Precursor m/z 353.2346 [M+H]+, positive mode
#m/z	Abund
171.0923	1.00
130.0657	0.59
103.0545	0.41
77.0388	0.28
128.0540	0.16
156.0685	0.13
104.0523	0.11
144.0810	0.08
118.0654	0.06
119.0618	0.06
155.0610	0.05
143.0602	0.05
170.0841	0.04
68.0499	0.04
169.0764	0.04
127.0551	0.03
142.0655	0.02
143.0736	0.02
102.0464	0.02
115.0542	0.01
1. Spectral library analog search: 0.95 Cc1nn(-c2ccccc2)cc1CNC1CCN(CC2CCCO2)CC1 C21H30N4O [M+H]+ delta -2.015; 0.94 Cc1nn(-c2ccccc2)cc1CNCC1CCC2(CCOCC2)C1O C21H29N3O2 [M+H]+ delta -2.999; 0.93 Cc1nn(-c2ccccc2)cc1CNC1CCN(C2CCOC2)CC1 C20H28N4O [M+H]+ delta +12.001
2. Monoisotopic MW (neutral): 352.2263
3. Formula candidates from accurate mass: C19H33N2O2P (-1.8 ppm), C21H28N4O (+2.9 ppm), C21H36S2 (+4.2 ppm); 26 CHNOPSFCl formulas within 10 ppm
4. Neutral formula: C21H28N4O
5. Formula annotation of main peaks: 171.0923 C11H11N2+, 170.0841 C11H10N2+, 156.0685 C10H8N2+, 155.0610 C10H7N2+, 143.0602 C9H7N2+, 119.0618 C7H7N2+, 118.0654 C8H8N+, 77.0388 C6H5+
6. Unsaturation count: 10
7. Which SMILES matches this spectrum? Cc1nn(-c2ccccc2)cc1CN1CCCC(C(=O)NCC2CC2)C1
8. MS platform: Bruker timsTOF Pro 2
9. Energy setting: 60 eV
10. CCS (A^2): 195.8
